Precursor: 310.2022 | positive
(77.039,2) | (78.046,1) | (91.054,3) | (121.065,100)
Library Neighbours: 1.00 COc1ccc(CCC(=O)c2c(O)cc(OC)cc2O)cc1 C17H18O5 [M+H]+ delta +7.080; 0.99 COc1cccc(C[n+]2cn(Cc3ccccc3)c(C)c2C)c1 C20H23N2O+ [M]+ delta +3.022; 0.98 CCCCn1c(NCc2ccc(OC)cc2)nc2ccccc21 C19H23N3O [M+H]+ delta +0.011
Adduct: [M+H]+
Formula: C17H27NO4
Smiles: COc1ccc(COCC(O)CN2CC(C)OCC2C)cc1
Instrument: Bruker timsTOF Pro 2
Collision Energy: 40 eV
Ccs: 169.2
